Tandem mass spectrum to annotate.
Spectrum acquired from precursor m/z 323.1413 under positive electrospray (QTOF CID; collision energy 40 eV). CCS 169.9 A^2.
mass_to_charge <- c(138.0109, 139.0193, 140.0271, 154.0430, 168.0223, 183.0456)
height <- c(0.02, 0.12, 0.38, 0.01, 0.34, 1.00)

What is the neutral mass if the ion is [M+H]+? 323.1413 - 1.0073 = 322.1340 Da.
Accurate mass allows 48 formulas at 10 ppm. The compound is C16H19FN2O4 (+3.5 ppm, 8 rings plus double bonds).
Can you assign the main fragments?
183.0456 C9H8FO3+, loss of C7H12N2O
140.0271 C7H5FO2+, loss of C9H15N2O2
139.0193 C7H4FO2+, loss of C9H16N2O2
Give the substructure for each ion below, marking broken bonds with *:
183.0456 *C(=O)c1c(F)ccc(OC)c1OC
So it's C1CCN(C(=O)c2c(F)ccc(OC)c2OC)C2CNC(=O)C12, which fits C16H19FN2O4.
